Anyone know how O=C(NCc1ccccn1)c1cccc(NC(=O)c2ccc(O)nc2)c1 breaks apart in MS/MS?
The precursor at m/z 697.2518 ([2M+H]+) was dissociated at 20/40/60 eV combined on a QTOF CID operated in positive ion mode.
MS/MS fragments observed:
strong (>30%): 349.130
medium (5-30%): 241.061
CCS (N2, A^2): 234.1
